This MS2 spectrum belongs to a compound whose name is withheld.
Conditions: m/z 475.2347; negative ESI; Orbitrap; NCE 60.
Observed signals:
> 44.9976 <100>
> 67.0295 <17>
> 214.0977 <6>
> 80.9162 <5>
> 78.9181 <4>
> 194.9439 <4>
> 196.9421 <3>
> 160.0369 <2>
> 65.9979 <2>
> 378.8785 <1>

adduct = [M+HCOO]-
formula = C26H30N4O2
smiles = Cc1cc(C)cc(Oc2cc(N3CCC(C(=O)NCCc4ccccc4)CC3)ncn2)c1
